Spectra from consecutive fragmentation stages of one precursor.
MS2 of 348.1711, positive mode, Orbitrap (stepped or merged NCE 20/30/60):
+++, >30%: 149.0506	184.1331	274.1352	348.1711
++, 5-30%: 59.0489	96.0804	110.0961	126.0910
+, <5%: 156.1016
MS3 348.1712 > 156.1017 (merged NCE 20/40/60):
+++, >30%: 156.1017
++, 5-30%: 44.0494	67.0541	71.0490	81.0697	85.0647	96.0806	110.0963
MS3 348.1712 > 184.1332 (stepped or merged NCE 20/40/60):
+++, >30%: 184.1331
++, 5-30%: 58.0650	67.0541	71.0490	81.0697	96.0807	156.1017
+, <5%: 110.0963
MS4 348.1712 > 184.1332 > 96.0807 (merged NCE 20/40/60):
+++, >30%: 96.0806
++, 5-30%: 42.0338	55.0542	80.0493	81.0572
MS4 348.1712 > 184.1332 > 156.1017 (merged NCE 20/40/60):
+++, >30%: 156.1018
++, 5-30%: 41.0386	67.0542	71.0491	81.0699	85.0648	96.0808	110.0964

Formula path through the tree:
C18H23FN3O3+ -(C10H9FN2O)-> C8H14NO2+
C18H23FN3O3+ -(C8H5FN2O)-> C10H18NO2+ -(C4H8O2)-> C6H10N+
C18H23FN3O3+ -(C8H5FN2O)-> C10H18NO2+ -(C2H4)-> C8H14NO2+
{"adduct": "[M+H]+", "formula": "C18H22FN3O3", "smiles": "CCOCC(=O)N1CCCC(Cc2nc(-c3ccccc3F)no2)C1"}
